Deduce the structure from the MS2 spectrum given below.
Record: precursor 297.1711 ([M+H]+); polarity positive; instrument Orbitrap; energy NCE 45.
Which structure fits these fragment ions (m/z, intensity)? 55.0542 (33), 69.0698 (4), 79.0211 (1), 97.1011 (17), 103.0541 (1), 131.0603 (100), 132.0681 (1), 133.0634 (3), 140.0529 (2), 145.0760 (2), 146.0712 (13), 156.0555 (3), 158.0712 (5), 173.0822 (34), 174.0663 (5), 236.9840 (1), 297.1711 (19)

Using [M+H]+, the arithmetic 297.1711 - 1.0073 gives 296.1638 Da for M.
Got 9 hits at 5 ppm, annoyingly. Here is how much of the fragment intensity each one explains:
C17H20N4O +0.4 ppm, 98%
C9H22ClFN8 -0.6 ppm, 28%
C14H21FN4O2 -3.5 ppm, 77%
Fragment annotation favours C17H20N4O, with a +0.4 ppm error and RDBE of 10.
Sub-formulas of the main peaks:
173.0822 C9H9N4+, loss of C8H12O
131.0603 C8H7N2+, loss of C9H14N2O
97.1011 C7H13+, loss of C10H8N4O
69.0698 C5H9+, loss of C12H12N4O
55.0542 C4H7+, loss of C13H14N4O
Structural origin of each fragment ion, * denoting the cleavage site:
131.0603 *Cc1ccc2cn[nH]c2c1
97.1011 *C1CCCC1(C)C
69.0698 *CCC(*)(C)C
55.0542 *CC(*)(C)C
Everything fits CC1(C)CCCC1c1nc(Cc2ccc3cn[nH]c3c2)no1, a C17H20N4O molecule.
